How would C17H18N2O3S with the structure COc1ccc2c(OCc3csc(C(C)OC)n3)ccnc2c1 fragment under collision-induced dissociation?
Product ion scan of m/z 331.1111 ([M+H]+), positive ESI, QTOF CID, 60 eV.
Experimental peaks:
70.996 550
98.006 418 C4H4NS+
124.022 226 C6H6NS+
157.052 212 C10H7NO+
158.060 359 C10H8NO+
170.060 189 C11H8NO+
185.047 300
186.055 894 C11H8NO2+
198.056 656
199.062 353
202.031 200
212.070 214
223.087 190
224.071 313
230.027 999
251.082 954
